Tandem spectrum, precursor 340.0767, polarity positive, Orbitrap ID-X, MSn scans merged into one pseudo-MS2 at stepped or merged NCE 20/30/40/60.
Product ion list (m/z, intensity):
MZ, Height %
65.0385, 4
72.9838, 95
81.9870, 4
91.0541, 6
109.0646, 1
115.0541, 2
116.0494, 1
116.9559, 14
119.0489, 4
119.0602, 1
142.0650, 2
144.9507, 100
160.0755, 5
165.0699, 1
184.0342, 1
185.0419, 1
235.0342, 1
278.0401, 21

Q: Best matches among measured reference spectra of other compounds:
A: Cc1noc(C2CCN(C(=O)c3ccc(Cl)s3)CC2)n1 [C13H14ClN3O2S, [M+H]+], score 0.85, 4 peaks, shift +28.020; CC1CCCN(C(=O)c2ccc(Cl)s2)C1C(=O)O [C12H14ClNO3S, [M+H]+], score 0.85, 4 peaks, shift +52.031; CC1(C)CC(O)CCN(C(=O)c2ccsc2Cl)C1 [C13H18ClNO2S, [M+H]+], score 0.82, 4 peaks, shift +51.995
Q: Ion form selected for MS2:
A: [M+H]+
Q: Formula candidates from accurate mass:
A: C14H11F6NO2 (+0.1 ppm), C16H18ClNO3S (-0.5 ppm), C10H21F3NO2PS2 (-2.7 ppm), C11H18ClF4NO2S (+3.3 ppm), C11H13ClF3N5O2 (-4.6 ppm); 45 CHNOPSFCl formulas within 5 ppm
Q: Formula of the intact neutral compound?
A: C16H18ClNO3S
Q: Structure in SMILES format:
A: Cc1ccc(C(CNC(=O)c2ccc(Cl)s2)OCCO)cc1
